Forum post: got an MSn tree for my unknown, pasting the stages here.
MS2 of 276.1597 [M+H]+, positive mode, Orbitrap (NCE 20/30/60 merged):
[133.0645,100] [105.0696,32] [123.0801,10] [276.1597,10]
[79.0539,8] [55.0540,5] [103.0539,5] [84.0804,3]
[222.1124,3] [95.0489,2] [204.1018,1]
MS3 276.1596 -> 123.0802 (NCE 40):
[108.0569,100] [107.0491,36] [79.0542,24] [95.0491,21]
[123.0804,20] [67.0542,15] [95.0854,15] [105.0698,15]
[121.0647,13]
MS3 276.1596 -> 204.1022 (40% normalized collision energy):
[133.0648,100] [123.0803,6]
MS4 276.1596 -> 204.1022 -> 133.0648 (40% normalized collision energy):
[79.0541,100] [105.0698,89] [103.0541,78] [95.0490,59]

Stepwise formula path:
C16H22NO3+ -(C4H8O)-> C12H14NO2+ -(C3H5NO)-> C9H9O+
Which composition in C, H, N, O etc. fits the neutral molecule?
C16H21NO3
SMILES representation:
C(CC(=O)O)N(CC1CC1)C(=O)c1ccc(C)c(C)c1
